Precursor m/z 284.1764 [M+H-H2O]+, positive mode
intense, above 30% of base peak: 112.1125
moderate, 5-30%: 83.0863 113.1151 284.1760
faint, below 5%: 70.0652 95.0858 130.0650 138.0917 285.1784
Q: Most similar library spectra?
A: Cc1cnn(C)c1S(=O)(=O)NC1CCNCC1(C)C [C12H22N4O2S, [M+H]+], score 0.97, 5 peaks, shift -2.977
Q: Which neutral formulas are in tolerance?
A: C8H25FN7O2P (+1.8 ppm), C17H23N3O2 (+2.2 ppm), C11H25F2N3O4 (-5.4 ppm); 15 CHNOPSFCl formulas within 10 ppm
Q: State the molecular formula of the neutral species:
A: C17H23N3O2
Q: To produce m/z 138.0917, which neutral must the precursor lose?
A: C9H10N2
Q: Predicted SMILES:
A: CC(NC(=O)N1CCCC(C)(O)CC1)c1cccc(C#N)c1
Q: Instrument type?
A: Bruker timsTOF Pro 2
Q: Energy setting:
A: 20 eV
Q: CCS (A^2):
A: 171.2
